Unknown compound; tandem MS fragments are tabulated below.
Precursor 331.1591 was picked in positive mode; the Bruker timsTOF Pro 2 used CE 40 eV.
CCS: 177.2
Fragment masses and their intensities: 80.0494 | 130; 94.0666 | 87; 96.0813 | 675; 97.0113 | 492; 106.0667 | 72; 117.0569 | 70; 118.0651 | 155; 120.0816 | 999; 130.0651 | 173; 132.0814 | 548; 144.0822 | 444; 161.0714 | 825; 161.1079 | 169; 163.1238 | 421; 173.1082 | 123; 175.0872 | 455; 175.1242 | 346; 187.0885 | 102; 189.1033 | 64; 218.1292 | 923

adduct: [M+H]+
neutral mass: 330.1514
formula: C17H22N4OS
groups: tertiary amine, urea, pyridine, pyrrolidine, thiophene
smiles: CN1CCC(CNC(=O)NCc2ccsc2)C1c1cccnc1
